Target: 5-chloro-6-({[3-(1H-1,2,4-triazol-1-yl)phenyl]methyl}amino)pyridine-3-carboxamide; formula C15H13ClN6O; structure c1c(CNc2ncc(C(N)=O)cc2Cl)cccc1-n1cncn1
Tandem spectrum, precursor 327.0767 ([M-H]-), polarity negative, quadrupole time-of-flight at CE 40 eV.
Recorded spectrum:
Product m/z	height	annotation
68.0256	0.33	C2H2N3-
91.0306	0.30	C5H3N2-
134.0363	0.48	C6H4N3O-
142.0416	1.00	C8H4N3-
144.0569	0.26	C8H6N3-
206.0729	0.58	C13H8N3-
221.0831	0.26
248.0949	0.34	C14H10N5-
CCS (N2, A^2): 177.9
